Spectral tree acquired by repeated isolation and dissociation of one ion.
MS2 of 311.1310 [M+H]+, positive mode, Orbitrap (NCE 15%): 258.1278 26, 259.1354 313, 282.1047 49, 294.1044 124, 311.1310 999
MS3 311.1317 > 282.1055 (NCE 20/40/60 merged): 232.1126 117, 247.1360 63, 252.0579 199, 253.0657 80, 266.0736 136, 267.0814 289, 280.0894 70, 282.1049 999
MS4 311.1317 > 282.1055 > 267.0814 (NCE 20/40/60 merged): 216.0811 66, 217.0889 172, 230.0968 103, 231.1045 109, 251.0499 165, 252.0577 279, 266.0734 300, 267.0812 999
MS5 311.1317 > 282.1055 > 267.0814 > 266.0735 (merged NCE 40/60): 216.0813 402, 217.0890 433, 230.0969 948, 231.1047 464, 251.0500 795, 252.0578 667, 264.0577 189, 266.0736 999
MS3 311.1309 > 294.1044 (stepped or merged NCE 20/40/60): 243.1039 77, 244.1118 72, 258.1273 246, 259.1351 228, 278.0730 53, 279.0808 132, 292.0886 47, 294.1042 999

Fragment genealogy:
C19H20ClN2+ -(CH3N)-> C18H17ClN+ -(CH3)-> C17H14ClN+ -(H)-> C17H13ClN+
C19H20ClN2+ -(H3N)-> C19H17ClN+
formula	C19H19ClN2
class	Organoheterocyclic compounds / Benzocycloheptapyridines
smiles	Clc1ccc2c(c1)CCc1cccnc1C2=C1CCNCC1
name	Desloratadine
